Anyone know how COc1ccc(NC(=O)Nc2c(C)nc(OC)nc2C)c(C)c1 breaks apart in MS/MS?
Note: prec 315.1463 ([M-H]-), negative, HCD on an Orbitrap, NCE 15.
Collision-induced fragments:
>30%: 152.0820 [C7H10N3O-]
5-30%: 121.0526 136.0760 [C8H10NO-] 178.0613 [C8H8N3O2-] 315.1453 [C16H19N4O3-]
<5%: 137.0588 [C6H7N3O-]
